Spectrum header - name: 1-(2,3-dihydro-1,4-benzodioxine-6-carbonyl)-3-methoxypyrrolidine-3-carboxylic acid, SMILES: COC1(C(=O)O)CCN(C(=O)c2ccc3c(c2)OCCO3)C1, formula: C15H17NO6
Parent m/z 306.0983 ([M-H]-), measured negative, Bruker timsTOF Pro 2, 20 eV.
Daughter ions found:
30-100%: 178.0510 / 262.1083 / 306.0980. 5-30%: 230.0822. 0-5%: 135.0458.
